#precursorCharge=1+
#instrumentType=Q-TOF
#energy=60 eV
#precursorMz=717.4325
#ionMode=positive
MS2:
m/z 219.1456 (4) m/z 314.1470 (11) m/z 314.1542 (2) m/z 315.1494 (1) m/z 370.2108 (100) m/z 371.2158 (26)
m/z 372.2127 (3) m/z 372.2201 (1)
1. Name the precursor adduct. [2M+Na]+
2. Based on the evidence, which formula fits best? C19H29N3O3
3. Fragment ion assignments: 370.2108 C19H29N3NaO3+; 314.1470 C15H21N3NaO3+
4. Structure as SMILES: CCC(C)c1cc(C(=O)N2CCN(C(=O)CC3CCCC3)CC2)on1
